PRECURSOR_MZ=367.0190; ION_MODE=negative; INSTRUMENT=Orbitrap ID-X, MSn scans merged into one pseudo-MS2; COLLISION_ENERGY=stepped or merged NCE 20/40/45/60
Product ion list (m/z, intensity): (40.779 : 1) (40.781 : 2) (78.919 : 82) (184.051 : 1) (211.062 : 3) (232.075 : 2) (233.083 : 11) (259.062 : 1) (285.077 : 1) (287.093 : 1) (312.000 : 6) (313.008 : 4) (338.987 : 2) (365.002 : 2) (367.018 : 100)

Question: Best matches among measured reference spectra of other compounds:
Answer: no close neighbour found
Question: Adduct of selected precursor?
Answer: [M-H]-
Question: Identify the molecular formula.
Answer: C17H13BrN4O
Question: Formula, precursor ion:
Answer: C17H12BrN4O-
Question: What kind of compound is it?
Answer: Organoheterocyclic compounds > Diazanaphthalenes > Benzodiazines
Question: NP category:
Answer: Alkaloids > Anthranilic acid alkaloids
Question: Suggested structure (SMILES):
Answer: C=CC(=O)Nc1ccc2ncnc(Nc3cccc(Br)c3)c2c1
Question: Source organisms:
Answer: Homo sapiens
